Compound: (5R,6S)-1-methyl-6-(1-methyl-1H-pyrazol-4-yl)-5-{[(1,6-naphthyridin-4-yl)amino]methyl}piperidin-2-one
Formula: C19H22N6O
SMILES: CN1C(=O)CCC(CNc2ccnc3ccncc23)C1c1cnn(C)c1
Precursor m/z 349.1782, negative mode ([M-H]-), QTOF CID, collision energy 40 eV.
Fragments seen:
- Intense (over 30%): 144.057 [C8H6N3-]; 349.179 [C19H21N6O-]
- Moderate (5 to 30%): 98.061 [C5H8NO-]; 129.045 [C8H5N2-]; 192.114 [C10H14N3O-]
- Faint (up to 5%): 131.061 [C8H7N2-]; 135.092 [C8H11N2-]; 158.072 [C9H8N3-]; 161.072 [C9H9N2O-]; 163.087 [C9H11N2O-]; 170.072 [C10H8N3-]; 293.152 [C16H17N6-]
